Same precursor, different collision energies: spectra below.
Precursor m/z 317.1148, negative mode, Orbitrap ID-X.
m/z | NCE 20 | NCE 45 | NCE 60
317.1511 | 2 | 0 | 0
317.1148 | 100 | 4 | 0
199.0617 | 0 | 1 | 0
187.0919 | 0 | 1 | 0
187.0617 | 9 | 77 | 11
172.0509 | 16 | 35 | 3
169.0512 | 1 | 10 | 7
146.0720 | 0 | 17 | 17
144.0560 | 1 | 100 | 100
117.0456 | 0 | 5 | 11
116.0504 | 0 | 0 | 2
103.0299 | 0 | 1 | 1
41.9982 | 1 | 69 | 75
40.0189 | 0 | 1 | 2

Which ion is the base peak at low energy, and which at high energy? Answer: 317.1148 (C17H13N6O-) and 144.0560 (C8H6N3-), respectively.
Adduct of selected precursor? [M-H]-
Major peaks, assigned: 187.0617 C9H7N4O-, 172.0509 C9H6N3O-, 146.0720 C8H8N3-, 144.0560 C8H6N3-, 117.0456 C7H5N2-, 41.9982 CNO-
Formula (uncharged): C17H14N6O
Structure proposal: O=C(NCc1nc2ccccc2[nH]1)c1cc(-c2ccncc2)n[nH]1
